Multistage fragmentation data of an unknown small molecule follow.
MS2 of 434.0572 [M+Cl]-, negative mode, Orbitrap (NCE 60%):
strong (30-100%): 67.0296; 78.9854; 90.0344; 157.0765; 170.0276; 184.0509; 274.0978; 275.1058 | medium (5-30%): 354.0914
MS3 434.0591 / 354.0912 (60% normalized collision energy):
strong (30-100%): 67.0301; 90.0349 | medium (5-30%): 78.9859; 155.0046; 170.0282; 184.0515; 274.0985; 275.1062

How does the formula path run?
C19H17ClN3O5S-, minus CHClO2 gives C18H16N3O3S-
Give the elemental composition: C19H17N3O5S. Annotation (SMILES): O=C(O)c1cc(NC(=O)c2ccc(Cn3cccn3)cc2)cc(S(C)(=O)=O)c1. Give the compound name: 3-methanesulfonyl-5-{4-[(1H-pyrazol-1-yl)methyl]benzamido}benzoic acid.
